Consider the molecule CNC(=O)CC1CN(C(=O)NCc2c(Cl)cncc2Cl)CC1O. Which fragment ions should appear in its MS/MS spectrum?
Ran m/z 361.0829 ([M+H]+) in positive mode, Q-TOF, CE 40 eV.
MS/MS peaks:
ions = [(185.093,1000),(159.114,116),(128.071,175),(124.076,82),(111.045,82),(110.061,346),(98.061,104),(82.066,125)]
CCS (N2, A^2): 178.2
